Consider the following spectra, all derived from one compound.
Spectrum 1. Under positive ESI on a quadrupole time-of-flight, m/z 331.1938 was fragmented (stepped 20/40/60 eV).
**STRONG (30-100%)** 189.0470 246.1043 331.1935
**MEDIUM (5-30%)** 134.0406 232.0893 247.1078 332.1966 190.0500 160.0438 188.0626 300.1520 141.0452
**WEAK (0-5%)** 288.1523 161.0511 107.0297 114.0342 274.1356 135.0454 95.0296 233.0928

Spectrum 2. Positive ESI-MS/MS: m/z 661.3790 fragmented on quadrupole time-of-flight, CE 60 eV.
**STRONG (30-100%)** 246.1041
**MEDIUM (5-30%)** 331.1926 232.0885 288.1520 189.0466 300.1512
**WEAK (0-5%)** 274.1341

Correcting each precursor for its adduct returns 330.1865 from 331.1938 as [M+H]+; 330.1859 from 661.3790 as [2M+H]+.
formula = C18H23FN4O
fragments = from the [M+H]+ precursor, 246.1043 C13H13FN3O+; 232.0893 C12H11FN3O+; 189.0470 C10H6FN2O+; 188.0626 C10H7FN3+; 160.0438 C9H5FN2+
smiles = CC(C)C1CN(C(=O)c2ccn(-c3ccccc3F)n2)CCN1C
